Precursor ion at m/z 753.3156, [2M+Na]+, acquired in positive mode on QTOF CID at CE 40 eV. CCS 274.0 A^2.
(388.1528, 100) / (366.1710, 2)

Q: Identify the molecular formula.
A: C22H23NO4
Q: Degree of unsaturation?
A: 12
